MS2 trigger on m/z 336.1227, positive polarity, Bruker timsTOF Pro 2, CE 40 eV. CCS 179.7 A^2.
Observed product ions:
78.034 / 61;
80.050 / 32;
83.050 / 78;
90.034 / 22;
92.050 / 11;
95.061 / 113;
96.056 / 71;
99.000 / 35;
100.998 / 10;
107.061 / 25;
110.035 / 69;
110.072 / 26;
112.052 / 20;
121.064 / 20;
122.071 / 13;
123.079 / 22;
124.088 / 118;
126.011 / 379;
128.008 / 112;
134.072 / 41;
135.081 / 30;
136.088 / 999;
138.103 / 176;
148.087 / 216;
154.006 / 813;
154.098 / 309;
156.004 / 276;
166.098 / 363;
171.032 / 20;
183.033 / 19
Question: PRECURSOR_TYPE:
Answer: [M+H]+
Question: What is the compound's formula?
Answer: C15H18ClN5O2
Question: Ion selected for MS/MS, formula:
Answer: C15H19ClN5O2+
Question: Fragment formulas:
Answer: 166.098 C8H12N3O+; 154.098 C7H12N3O+; 154.006 C7H5ClNO+; 148.087 C8H10N3+; 126.011 C6H5ClN+
Question: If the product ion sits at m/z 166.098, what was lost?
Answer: C7H7ClN2O
Question: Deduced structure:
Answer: Cc1nnc(C2OCCC2CNC(=O)c2cncc(Cl)c2C)[nH]1
